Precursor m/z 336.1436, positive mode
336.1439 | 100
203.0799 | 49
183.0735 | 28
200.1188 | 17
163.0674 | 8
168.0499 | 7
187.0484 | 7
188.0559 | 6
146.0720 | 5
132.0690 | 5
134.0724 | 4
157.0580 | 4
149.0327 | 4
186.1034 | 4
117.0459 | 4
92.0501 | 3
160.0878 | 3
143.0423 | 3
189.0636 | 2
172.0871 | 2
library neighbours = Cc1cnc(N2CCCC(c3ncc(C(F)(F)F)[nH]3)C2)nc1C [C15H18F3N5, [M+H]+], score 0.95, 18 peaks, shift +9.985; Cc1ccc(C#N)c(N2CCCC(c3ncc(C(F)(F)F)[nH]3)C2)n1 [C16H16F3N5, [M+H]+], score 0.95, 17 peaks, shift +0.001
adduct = [M+H]+
neutral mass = 335.1358
candidate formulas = C12H22ClN5O4 (+0.9 ppm), C10H24ClF2N5OS (+1.5 ppm), C16H16F3N5 (+1.6 ppm), C9H24F2N5O2PS (+2.0 ppm), C12H25Cl2F2N3O (+6.1 ppm); 49 CHNOPSFCl formulas within 10 ppm
formula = C16H16F3N5
rdbe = 10
smiles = Cc1ccnc(N2CCCC(c3ncc(C(F)(F)F)[nH]3)C2)c1C#N
instrument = Bruker timsTOF Pro 2
collision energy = stepped 20/40/60 eV
ccs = 170.7
